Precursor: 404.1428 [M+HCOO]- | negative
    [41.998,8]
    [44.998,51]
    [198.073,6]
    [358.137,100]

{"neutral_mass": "359.1445", "candidate_formulas": "C19H19F2N3O2 (+0.2 ppm), C9H17F4N9O2 (+1.3 ppm), C14H31ClNO3PS (-1.3 ppm), C14H20ClF2N7 (+2.6 ppm); 38 CHNOPSFCl formulas within 5 ppm", "formula": "C19H19F2N3O2", "neutral_losses": "CH2O2 (formic acid from the adduct) to 358.137", "diagnostic_ions": "41.998 = cyanate", "groups": "alcohol; urea; benzene ring; pyridine; pyrrolidine; aryl fluoride", "smiles": "O=C(Nc1ccc2c(n1)CCC2)N1CC(O)CC1c1ccc(F)c(F)c1", "instrument": "Orbitrap ID-X", "collision_energy": "NCE 20"}
